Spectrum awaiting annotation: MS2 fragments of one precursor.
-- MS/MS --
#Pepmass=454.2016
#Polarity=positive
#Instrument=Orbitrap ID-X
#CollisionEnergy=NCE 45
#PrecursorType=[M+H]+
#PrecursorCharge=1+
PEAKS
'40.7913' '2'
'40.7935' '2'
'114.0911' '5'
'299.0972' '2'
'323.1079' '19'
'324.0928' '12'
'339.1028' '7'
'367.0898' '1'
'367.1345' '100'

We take [M+H]+, so the intact neutral weighs 454.2016 - 1.0073 = 453.1943 Da.
Of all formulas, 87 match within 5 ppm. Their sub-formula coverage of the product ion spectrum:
C22H27N7O2S -0.8 ppm, 97%
C16H26F3N7O5 -0.9 ppm, 97%
C23H33Cl2N3O2 -1.5 ppm, 97%
C16H30Cl2FN9O +1.9 ppm, 97%
C17H30F2N5O5P -2.1 ppm, 97%
Both C22H27N7O2S and C16H26F3N7O5 annotate the same product ions, yet the formula is C22H27N7O2S (-0.8 ppm, RDBE 13).
Observed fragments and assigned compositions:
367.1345 C18H19N6OS+, loss of morpholine (C4H9NO)
339.1028 C16H15N6OS+, loss of C6H13NO
324.0928 C16H14N5OS+, loss of C6H14N2O
323.1079 C16H15N6S+, loss of C6H13NO2
114.0911 C6H12NO+, loss of C16H16N6OS
Proposed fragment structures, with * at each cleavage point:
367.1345 *CCN1C(=O)c2cc(-c3ccnc(Nc4ccnn4C)n3)sc2C1(C)C
339.1028 *N1C(=O)c2cc(-c3ccnc(Nc4ccnn4C)n3)sc2C1(C)C
324.0928 *C(=O)c1cc(-c2ccnc(Nc3ccnn3C)n2)sc1C(*)(C)C
114.0911 *CCN1CCOCC1
Pretty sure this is Cn1nccc1Nc1nccc(-c2cc3c(s2)C(C)(C)N(CCN2CCOCC2)C3=O)n1 - formula checks out as C22H27N7O2S.
Into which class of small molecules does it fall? Organoheterocyclic compounds > Thiophenes > 2,3,5-trisubstituted thiophenes
